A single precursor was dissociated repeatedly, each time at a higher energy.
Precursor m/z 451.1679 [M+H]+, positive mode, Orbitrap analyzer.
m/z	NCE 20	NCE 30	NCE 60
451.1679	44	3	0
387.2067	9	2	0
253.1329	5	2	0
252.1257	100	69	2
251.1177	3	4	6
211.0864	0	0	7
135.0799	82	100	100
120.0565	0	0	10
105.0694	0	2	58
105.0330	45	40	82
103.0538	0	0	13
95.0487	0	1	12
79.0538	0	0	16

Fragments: 135.0799 C9H11O+; 105.0694 C8H9+; 105.0330 C7H5O+; 103.0538 C8H7+; 95.0487 C6H7O+; 79.0538 C6H7+
Formula: C25H26N2O4S
Smiles: COc1ccc(CCS(=O)(=O)Nc2ccc3c(c2)N(C(=O)c2ccccc2)CCC3)cc1
